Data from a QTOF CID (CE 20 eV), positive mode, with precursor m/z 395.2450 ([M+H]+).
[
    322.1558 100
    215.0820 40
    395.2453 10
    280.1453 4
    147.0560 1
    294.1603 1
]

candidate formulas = C16H30N10S (+0.4 ppm), C23H30N4O2 (+2.1 ppm), C20H40ClO3P (-6.7 ppm), C21H40Cl2O2 (-7.1 ppm); 46 CHNOPSFCl formulas within 10 ppm
formula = C23H30N4O2
smiles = CCN(CC)Cc1ccccc1NCC(=O)N1c2ccccc2NC(=O)CC1C
name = 5-[2-({2-[(diethylamino)methyl]phenyl}amino)acetyl]-4-methyl-2,3,4,5-tetrahydro-1H-1,5-benzodiazepin-2-one
